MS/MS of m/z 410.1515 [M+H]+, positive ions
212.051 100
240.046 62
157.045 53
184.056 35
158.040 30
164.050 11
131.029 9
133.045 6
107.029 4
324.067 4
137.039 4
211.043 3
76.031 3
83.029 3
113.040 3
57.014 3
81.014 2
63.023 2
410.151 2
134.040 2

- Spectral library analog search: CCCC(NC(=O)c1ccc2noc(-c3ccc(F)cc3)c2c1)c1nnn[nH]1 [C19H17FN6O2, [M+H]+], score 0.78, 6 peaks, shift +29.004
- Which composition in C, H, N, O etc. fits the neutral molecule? C22H20FN3O4
- Putative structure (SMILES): O=C(c1ccc(-c2nc3ccc(F)cc3o2)cc1)N1CCN(C(=O)C2(O)CC2)CC1
- Which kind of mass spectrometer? Orbitrap ID-X, MSn scans merged into one pseudo-MS2
- Which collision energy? NCE 20/30/40/60 merged
